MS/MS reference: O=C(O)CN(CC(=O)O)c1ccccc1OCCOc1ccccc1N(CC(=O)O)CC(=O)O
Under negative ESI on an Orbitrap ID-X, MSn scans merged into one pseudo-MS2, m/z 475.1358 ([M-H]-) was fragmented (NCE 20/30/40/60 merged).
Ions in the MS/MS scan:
INTENSE (> 30 %): 120.0453 136.0765 206.0454 475.1335
MODERATE (5–30 %): 93.0344 118.0297 417.1287 457.1233
